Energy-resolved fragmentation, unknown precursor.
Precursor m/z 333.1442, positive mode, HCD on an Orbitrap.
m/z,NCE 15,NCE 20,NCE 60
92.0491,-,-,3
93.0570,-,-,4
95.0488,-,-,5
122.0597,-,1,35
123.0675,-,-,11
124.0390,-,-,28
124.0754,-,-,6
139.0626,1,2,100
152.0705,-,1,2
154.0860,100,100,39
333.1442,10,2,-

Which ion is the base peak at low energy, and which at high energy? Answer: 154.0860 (C8H12NO2+) and 139.0626 (C7H9NO2+), respectively.
- which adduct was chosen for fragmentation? [M+H]+
- Exercise: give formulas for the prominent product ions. 154.0860 C8H12NO2+; 139.0626 C7H9NO2+; 123.0675 C7H9NO+; 122.0597 C7H8NO+
- Determine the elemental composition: C17H20N2O5
- Elucidated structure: COc1ccc(NC(=O)Nc2ccc(OC)cc2OC)c(OC)c1
- What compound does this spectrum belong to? 1,3-bis(2,4-dimethoxyphenyl)urea
